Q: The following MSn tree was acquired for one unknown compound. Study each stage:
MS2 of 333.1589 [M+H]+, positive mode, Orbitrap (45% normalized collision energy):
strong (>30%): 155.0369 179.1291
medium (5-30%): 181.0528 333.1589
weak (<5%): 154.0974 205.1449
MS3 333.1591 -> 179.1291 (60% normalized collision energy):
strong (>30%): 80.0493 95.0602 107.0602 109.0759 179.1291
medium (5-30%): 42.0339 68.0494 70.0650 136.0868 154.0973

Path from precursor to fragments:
C16H22ClN6+ -(C7H7ClN2)-> C9H15N4+
So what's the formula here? C16H21ClN6
Structure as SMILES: Cc1cc(N(C)C)nc(N2CCN(c3ccc(Cl)cn3)CC2)n1
